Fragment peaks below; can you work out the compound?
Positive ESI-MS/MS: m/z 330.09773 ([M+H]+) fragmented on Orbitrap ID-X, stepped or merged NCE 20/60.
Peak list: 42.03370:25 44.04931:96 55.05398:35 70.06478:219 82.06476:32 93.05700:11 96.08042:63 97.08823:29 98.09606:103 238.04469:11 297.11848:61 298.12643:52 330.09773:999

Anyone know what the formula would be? C18H19NOS2. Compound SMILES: CN1CCC(c2ccc3c(c2)CSc2sccc2C3=O)CC1. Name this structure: 7-(1-methyl-4-piperidinyl)thieno[2,3-c][2]benzothiepin-4(9H)-one.
